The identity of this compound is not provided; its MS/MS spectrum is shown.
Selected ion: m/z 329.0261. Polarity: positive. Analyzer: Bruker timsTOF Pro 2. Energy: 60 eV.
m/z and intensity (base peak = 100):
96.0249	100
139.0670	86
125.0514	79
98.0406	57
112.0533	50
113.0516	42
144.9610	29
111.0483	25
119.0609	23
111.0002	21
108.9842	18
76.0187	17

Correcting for [M+H]+, the parent compound comes out at 329.0261 - 1.0073 = 328.0188 Da.
Taking C14H11Cl2FN2O2 from the 115 candidates at 10 ppm (+2.0 ppm error, RDBE 9).
Explaining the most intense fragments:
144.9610 C6H3Cl2+, loss of C8H9FN2O2
139.0670 C7H8FN2+, loss of C7H4Cl2O2
125.0514 C6H6FN2+, loss of C8H6Cl2O2
119.0609 C7H7N2+, loss of C7H5Cl2FO2
113.0516 C5H6FN2+, loss of C9H6Cl2O2
108.9842 C6H2Cl+, loss of C8H10ClFN2O2
98.0406 C5H5FN+, loss of C9H7Cl2NO2
96.0249 C5H3FN+, loss of C9H9Cl2NO2
76.0187 C5H2N+, loss of C9H10Cl2FNO2
Assign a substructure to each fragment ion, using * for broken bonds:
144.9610 *c1ccc(Cl)cc1Cl
125.0514 *N(C)c1ncccc1F
113.0516 *N(*)c1ncccc1F
98.0406 *c1ncccc1F
Match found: C14H11Cl2FN2O2 / CN(C(=O)COc1ccc(Cl)cc1Cl)c1ncccc1F
